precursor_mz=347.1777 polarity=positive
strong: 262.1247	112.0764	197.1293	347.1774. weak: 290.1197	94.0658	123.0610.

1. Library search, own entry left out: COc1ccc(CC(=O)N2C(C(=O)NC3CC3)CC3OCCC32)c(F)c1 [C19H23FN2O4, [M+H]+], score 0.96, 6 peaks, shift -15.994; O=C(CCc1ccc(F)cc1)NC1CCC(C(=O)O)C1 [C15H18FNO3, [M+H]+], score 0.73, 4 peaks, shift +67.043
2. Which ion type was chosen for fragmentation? [M+H]+
3. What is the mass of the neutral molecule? 346.1693
4. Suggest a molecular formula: C19H23FN2O3
5. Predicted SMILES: O=C(NC1CC1)C1CC2OCCC2N1C(=O)CCc1ccccc1F
6. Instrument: Bruker timsTOF Pro 2
7. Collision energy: 20 eV
8. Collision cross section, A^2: 174.3
